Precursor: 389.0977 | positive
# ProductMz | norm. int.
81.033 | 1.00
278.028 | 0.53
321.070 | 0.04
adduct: [M+H]+
formula: C19H17FN2O4S
fragments: 321.070 C15H14FN2O3S+; 278.028 C13H9FNO3S+; 81.033 C5H5O+
smiles: CN(Cc1ccco1)C(=O)c1cccc(S(=O)(=O)Nc2ccccc2F)c1
instrument: Orbitrap ID-X
collision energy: 20% (normalized)
